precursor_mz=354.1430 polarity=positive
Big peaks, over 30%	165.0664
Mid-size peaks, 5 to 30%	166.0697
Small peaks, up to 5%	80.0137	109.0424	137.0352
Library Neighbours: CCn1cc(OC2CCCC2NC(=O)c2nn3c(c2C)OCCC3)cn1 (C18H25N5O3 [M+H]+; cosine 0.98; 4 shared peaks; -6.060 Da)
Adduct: [M+H]+
Formula: C17H18F3N3O2
Smiles: Cc1c(C(=O)NC(C)(c2ccccc2)C(F)(F)F)nn2c1OCCC2
Instrument: Bruker timsTOF Pro 2
Collision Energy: 40 eV
Ccs: 178.0
